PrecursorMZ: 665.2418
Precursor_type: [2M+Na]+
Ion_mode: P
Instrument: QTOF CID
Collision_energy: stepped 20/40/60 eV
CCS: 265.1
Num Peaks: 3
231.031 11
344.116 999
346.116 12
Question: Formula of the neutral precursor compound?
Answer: C14H19N5O2S
Question: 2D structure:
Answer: COc1ccc(-n2cnnc2SC(C)C(=O)NC(C)C)cn1
